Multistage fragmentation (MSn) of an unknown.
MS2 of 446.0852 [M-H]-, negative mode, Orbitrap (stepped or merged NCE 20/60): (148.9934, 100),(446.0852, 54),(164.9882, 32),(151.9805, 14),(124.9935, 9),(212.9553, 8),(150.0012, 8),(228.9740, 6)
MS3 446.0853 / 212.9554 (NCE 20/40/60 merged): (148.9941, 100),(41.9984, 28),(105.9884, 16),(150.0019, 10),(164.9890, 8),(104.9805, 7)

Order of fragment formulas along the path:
C20H20N3O5S2-, minus C13H17N2O2 gives C7H3NO3S2-
formula	C20H21N3O5S2
smiles	COc1cccc(NC(=O)C2CCN(S(=O)(=O)c3ccc4[nH]c(=O)sc4c3)CC2)c1
